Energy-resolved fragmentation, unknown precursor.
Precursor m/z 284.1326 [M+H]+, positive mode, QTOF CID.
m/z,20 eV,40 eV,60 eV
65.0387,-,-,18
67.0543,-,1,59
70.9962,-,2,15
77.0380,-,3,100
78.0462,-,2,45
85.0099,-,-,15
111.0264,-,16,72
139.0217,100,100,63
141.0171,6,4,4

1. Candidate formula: C14H21NO3S
2. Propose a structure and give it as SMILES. CCOC(=O)C(C)(C)N(C)C(=O)c1cc(C)sc1C
3. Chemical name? ethyl 2-[1-(2,5-dimethylthiophen-3-yl)-N-methylformamido]-2-methylpropanoate
